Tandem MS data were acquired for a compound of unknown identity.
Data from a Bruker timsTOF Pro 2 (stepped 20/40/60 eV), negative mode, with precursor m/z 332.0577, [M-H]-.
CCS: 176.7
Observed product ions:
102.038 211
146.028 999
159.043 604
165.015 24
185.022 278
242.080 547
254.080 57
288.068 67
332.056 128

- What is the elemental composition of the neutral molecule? C14H14F3NO3S
- Substructure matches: carboxylic acid, amide, thioether, benzene ring, trifluoromethyl
- State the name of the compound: 3-{2-[4-(trifluoromethyl)phenyl]acetamido}thiolane-3-carboxylic acid
- Give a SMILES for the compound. O=C(Cc1ccc(C(F)(F)F)cc1)NC1(C(=O)O)CCSC1
